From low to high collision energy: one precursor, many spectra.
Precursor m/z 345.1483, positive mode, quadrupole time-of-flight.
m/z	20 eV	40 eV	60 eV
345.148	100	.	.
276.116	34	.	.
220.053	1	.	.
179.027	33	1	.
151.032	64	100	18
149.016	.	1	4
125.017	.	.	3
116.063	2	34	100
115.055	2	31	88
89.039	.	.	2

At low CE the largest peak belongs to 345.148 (C18H22ClN4O+); by high CE, 116.063 (C9H8+) is largest.
Adduct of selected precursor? [M+H]+. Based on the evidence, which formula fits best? C18H21ClN4O. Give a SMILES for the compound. O=C(N1CCCC(Cn2cncn2)C1)C1(c2ccc(Cl)cc2)CC1.
